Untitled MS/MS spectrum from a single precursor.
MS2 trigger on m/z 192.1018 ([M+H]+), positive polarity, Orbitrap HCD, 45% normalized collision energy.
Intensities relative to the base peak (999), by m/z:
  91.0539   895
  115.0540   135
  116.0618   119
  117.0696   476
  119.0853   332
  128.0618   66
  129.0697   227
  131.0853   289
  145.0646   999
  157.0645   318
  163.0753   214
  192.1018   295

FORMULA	C11H13NO2
SMILES	O=C(O)c1ccc2c(c1)CCNCC2
